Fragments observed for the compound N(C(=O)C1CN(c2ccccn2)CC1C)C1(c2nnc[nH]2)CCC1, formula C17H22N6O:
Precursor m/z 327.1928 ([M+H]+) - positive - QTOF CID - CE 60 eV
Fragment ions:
171.0922 999
78.0346 894
107.0608 606
144.0807 459
161.1079 445
145.0769 436
146.0841 376
156.0687 359
189.1029 335
122.0716 312
130.0657 239
121.0400 208
159.0921 163
131.0631 160
174.0793 159
118.0654 156
107.0483 148
170.0844 131
Collision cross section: 177.7
